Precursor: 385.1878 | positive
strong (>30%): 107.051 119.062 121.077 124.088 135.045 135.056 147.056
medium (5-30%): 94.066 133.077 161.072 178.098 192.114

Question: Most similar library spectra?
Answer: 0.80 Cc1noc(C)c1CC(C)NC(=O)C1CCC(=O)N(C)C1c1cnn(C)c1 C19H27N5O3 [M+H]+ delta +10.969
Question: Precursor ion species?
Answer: [M+H]+
Question: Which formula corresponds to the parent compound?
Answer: C20H24N4O4
Question: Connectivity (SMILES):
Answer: CN(Cc1ccc(C(=O)O)cc1)C(=O)C1CCC(=O)N(C)C1c1cnn(C)c1
Question: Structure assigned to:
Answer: 4-({N-methyl-1-[1-methyl-2-(1-methyl-1H-pyrazol-4-yl)-6-oxopiperidin-3-yl]formamido}methyl)benzoic acid
Question: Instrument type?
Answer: Bruker timsTOF Pro 2
Question: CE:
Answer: 60 eV
Question: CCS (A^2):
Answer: 186.1
